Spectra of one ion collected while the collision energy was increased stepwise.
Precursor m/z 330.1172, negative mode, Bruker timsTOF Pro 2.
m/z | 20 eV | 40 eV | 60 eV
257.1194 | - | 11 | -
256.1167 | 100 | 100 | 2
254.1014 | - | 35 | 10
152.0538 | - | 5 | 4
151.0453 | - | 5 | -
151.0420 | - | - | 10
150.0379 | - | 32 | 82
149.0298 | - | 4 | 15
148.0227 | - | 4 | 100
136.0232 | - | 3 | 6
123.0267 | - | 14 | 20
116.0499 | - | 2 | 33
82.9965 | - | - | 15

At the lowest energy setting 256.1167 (C16H18NS-) is the base peak; at the highest, 148.0227 (C8H6NS-) is.
{"adduct": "[M-H]-", "fragments": "256.1167 C16H18NS-, 254.1014 C16H16NS-, 150.0379 C8H8NS-, 148.0227 C8H6NS-, 123.0267 C7H7S-, 116.0499 C8H6N-, 82.9965 C4H3S-", "formula": "C18H21NO3S", "smiles": "Cc1ccccc1C(C(=O)O)N1CC(CO)C(c2ccsc2)C1"}
